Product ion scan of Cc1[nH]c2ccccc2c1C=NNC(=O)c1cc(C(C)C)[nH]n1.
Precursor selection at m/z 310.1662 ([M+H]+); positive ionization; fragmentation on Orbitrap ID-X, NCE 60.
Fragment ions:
- above 30% of base peak: 155.081, 157.076 [C10H9N2+], 142.052 [C9H6N2+], 130.065 [C9H8N+]
- 5-30%: 137.071 [C7H9N2O+], 156.068 [C10H8N2+], 132.081 [C9H10N+], 103.054
